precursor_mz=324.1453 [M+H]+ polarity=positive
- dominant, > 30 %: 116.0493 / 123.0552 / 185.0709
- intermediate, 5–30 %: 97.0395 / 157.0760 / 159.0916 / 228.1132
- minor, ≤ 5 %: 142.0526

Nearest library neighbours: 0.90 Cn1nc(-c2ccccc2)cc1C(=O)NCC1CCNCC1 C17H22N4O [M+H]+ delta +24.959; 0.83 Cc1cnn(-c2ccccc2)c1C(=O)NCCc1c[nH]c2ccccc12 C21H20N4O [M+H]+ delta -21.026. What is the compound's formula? C17H17N5O2. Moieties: amide, benzene ring, pyrazole. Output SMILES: Cn1nc(-c2ccccc2)cc1C(=O)NCCn1ncccc1=O. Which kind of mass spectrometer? Orbitrap ID-X. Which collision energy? NCE 60.
